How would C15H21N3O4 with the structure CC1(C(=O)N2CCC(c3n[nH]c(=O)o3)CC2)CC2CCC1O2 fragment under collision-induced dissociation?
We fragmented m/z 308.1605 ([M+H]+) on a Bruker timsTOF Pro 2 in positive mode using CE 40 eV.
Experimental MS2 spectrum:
+++ >30%: [111.0810,93.0703,91.0551,125.0717]
++ 5-30%: [77.0394,152.0827,168.0771,196.0717,170.0946,153.0672,95.0487,83.0859,81.0705,110.0611,139.0769]
+ <5%: [67.0545,81.0328,95.0854,69.0709]
